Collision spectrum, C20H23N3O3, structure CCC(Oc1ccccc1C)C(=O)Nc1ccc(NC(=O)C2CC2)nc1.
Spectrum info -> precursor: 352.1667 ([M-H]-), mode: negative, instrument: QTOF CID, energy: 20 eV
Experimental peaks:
Abundant	266.130 / 352.166
Less abundant	107.050 / 177.067 / 244.109
Low abundance	176.083
CCS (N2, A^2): 218.9
